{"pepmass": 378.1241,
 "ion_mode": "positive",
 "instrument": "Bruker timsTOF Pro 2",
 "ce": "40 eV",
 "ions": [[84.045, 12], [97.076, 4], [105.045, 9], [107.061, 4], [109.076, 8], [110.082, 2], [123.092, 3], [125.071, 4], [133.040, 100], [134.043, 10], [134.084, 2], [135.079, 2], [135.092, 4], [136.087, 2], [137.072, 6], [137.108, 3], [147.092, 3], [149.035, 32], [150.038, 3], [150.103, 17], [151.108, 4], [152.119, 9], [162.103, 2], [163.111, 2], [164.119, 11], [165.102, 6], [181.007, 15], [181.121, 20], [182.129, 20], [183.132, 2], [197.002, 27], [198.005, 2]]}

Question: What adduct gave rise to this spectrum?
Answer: [M+H]+
Question: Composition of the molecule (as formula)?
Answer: C16H19N5O4S
Question: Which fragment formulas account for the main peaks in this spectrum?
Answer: 197.002 C7H5N2O3S+, 182.129 C9H16N3O+, 133.040 C7H5N2O+
Question: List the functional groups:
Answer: sulfonamide; benzene ring; imidazole; pyrazole
Question: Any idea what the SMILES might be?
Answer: CCn1cc(C2OCCC2NS(=O)(=O)c2ccc3[nH]c(=O)[nH]c3c2)cn1
Question: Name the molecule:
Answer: N-[(2R,3S)-2-(1-ethyl-1H-pyrazol-4-yl)oxolan-3-yl]-2-oxo-2,3-dihydro-1H-1,3-benzodiazole-5-sulfonamide
